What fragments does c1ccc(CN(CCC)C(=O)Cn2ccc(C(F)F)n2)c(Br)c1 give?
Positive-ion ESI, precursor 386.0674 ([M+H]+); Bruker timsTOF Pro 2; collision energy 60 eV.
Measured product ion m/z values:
Tall (30-100%) at m/z 89.0387 [C7H5+], 90.0466, 168.9651 [C7H6Br+].
CCS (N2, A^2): 178.4
